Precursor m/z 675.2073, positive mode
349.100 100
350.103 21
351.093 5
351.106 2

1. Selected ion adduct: [2M+Na]+
2. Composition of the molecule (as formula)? C15H19FN2O3S
3. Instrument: Bruker timsTOF Pro 2
4. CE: stepped 20/40/60 eV
5. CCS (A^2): 252.2
